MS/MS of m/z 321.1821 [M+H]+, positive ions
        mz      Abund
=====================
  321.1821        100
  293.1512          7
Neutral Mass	320.1749
Formula	C18H20N6
Fragments	293.1512 C16H17N6+
Neutral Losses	C2H4 (ethylene) to 293.1512
Smiles	N#Cc1cccc(N2CCN(c3cc(C4CCC4)ncn3)CC2)n1
Name	6-[4-(6-Cyclobutylpyrimidin-4-yl)piperazin-1-yl]pyridine-2-carbonitrile
Instrument	Orbitrap ID-X
Collision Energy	NCE 20%
